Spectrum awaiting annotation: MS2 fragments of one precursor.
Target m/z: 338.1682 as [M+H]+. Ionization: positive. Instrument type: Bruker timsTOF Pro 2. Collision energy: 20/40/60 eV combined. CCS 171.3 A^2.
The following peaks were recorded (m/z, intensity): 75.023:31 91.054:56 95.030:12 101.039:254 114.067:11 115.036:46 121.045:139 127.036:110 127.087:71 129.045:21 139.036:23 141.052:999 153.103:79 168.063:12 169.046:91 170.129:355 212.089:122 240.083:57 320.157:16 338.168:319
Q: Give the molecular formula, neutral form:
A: C17H21F2N3O2
Q: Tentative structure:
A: CC(NC(=O)CCc1cccc(F)c1F)c1nc(C(C)(C)C)no1
